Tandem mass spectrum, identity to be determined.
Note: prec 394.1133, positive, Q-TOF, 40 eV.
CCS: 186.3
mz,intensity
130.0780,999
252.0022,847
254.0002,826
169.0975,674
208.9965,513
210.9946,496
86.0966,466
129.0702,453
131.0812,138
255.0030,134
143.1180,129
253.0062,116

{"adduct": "[M+H]+", "precursor_ion": "C18H25BrN3O2+", "fragments": "252.0022 C11H11BrNO+; 169.0975 C8H13N2O2+; 130.0780 C10H10+", "formula": "C18H24BrN3O2", "smiles": "O=C(CNC(=O)N1CCCC1c1ccc(Br)cc1)N1CCCCC1"}
